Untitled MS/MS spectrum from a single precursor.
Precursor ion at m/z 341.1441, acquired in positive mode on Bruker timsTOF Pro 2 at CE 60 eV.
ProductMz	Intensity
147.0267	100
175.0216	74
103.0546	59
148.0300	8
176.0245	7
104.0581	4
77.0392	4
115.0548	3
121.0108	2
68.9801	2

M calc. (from [M+H]+): 341.1441 - 1.0073 = 340.1368 Da
60 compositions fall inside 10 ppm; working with C18H20N4OS (+3.1 ppm; RDBE 11).
Assign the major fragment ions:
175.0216 C10H7OS+, loss of C8H14N4
147.0267 C9H7S+, loss of C9H14N4O
77.0392 C6H5+, loss of C12H16N4OS; phenyl
Substructure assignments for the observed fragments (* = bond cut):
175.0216 *C(=O)c1cc2cc(C)ccc2s1
147.0267 *c1cc2cc(C)ccc2s1
It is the C18H20N4OS compound drawn as c12ccc(C)cc1cc(C(=O)N1CCCC(Cn3cncn3)C1)s2.
